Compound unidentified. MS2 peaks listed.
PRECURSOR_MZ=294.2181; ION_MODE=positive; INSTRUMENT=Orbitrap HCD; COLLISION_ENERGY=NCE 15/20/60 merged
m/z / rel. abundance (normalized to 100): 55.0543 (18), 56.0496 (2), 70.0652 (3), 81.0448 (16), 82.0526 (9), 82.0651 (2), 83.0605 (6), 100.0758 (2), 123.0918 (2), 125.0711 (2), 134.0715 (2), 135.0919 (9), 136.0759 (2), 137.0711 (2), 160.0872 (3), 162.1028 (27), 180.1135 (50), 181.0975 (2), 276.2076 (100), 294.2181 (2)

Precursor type [M+H]+; M(neutral) = 294.2181 - 1.0073 = 293.2108 Da.
Only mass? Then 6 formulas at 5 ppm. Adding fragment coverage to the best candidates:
C9H27N9S -0.6 ppm, 15%
C16H27N3O2 +1.7 ppm, 99%
C13H28FN3O3 -2.2 ppm, 9%
C14H32NO3P -3.9 ppm, 9%
C11H28ClN7 +4.6 ppm, 9%
A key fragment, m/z 276.2076, matches C16H26N3O+ derived from C16H27N3O2 and has no counterpart in C9H27N9S.
C16H27N3O2 (+1.7 ppm, RDBE 5) gives the best fit to the product ions.
Product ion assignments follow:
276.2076 C16H26N3O+, loss of water (H2O)
180.1135 C9H14N3O+, loss of C7H14O
162.1028 C9H12N3+, loss of C7H16O2
81.0448 C4H5N2+, loss of C12H23NO2
55.0543 C4H7+, loss of C12H21N3O2
Product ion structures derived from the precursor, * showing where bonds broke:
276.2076 *C(=O)C(CCCN)Cc1cn(C2CCC(C)CC2)cn1
180.1135 *C(=O)C(CCCN)Cc1cn(*)cn1
81.0448 *Cc1cn(*)cn1
Class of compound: Organic acids and derivatives > Carboxylic acids and derivatives > Amino acids, peptides, and analogues
In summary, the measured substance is CC1CCC(n2cnc(CC(CCCN)C(=O)O)c2)CC1, of composition C16H27N3O2.
No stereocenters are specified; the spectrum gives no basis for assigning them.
